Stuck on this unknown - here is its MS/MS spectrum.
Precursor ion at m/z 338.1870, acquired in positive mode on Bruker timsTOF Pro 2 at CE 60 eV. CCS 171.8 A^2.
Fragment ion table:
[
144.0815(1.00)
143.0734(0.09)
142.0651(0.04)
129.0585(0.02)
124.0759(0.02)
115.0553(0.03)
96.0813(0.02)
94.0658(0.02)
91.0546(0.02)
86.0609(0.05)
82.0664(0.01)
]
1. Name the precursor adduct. [M+H]+
2. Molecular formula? C20H23N3O2
3. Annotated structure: Cc1cccc2c(CC(=O)N3CCOCC3c3cccn3C)c[nH]c12
